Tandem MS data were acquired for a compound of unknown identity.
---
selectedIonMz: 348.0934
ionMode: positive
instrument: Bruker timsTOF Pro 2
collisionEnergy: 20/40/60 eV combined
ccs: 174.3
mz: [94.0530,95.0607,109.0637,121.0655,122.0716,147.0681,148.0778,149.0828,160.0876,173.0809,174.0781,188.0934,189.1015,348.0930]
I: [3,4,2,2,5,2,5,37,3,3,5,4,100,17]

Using [M+H]+, the arithmetic 348.0934 - 1.0073 gives 347.0861 Da for M.
86 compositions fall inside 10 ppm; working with C15H14FN5O2S (+2.6 ppm; RDBE 11).
Annotated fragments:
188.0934 C9H10N5+, loss of C6H5FO2S
95.0607 C5H7N2+, loss of C10H8FN3O2S
Structural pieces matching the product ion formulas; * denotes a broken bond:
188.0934 *Nc1cc(C)nn1-c1ccc(C)nn1
95.0607 *c1ccc(C)nn1
Pretty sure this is Cc1ccc(-n2nc(C)cc2NS(=O)(=O)c2ccc(F)cc2)nn1 - formula checks out as C15H14FN5O2S.
